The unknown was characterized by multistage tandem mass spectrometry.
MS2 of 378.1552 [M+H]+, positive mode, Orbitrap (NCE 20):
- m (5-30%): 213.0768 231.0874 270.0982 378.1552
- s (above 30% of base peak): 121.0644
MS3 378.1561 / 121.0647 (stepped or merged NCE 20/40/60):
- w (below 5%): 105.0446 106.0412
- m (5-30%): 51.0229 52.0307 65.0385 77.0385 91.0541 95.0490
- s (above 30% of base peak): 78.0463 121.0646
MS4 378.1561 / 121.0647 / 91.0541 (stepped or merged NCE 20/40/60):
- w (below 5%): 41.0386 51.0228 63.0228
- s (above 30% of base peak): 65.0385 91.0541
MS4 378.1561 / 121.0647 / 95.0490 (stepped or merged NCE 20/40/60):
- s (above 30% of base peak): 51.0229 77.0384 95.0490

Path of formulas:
C20H20N5O3+, minus C12H11N5O2 gives C8H9O+, minus CH2O gives C7H7+
C20H20N5O3+, minus C12H11N5O2 gives C8H9O+, minus C2H2 gives C6H7O+
formula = C20H19N5O3
smiles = COc1ccc(Cn2c(=O)n(C)c(=O)c3c(Nc4ccccc4)[nH]nc32)cc1
